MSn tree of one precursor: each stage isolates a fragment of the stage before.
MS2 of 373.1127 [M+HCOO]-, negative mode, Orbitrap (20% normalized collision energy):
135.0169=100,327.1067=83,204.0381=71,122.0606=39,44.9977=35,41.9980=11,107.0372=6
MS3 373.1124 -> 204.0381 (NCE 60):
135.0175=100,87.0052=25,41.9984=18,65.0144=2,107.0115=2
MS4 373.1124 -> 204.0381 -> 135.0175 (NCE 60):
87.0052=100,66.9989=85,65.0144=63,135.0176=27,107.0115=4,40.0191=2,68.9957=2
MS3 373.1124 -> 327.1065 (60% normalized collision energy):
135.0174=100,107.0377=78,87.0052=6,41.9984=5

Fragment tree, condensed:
C15H16F3N4O4- -(CH2O2)-> C14H14F3N4O2-
Candidate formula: C14H15F3N4O2
Structure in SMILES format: COc1cccc(NC(=O)NCCn2ccc(C(F)(F)F)n2)c1
